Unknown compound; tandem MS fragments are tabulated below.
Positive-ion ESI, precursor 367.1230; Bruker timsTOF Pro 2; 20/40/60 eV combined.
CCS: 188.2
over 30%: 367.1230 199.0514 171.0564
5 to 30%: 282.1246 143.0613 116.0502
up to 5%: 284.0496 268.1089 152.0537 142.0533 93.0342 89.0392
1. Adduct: [M+H]+
2. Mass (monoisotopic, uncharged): 366.1150
3. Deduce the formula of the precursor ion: C19H19N4O2S+
4. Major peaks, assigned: 282.1246 C16H16N3O2+; 268.1089 C15H14N3O2+; 199.0514 C11H7N2O2+; 171.0564 C10H7N2O+; 143.0613 C9H7N2+; 116.0502 C8H6N+
5. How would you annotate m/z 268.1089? C15H14N3O2+
6. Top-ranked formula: C19H18N4O2S
7. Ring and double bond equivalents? 13
8. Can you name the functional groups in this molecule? amide; benzene ring; piperidine; thiazole
9. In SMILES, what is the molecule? O=C(c1cccc(Oc2cnccn2)c1)N1CCCCC1c1nccs1
10. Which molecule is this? 2-{3-[2-(1,3-thiazol-2-yl)piperidine-1-carbonyl]phenoxy}pyrazine
